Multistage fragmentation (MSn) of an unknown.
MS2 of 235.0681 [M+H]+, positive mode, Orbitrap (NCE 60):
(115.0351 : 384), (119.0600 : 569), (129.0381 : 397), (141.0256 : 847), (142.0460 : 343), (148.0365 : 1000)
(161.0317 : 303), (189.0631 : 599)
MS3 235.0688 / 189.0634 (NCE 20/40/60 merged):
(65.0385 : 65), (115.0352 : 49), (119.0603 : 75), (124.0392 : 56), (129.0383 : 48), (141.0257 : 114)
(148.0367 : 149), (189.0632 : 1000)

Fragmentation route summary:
C9H10F3N2O2+, minus CH2O2 gives C8H8F3N2+
1. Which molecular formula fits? C9H9F3N2O2
2. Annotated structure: c12c(C(F)(F)F)nn(CC(=O)O)c1CCC2
